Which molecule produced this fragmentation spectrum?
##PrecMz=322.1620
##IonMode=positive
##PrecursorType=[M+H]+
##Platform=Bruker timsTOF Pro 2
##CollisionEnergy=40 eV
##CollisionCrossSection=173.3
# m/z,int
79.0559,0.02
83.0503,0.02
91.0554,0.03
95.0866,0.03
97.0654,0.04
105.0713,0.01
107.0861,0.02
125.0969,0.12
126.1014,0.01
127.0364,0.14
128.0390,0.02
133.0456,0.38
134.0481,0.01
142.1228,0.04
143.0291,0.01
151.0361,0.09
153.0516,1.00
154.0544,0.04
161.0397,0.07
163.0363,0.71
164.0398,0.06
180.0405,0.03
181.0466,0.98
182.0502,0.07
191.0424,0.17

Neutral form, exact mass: 321.1540
Precursor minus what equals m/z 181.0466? C8H15NO
So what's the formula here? C18H21F2NO2
Q: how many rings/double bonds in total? 8
Top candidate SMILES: CC1(C)C(NC(=O)C2CC2c2ccc(F)cc2F)C2CCOC21
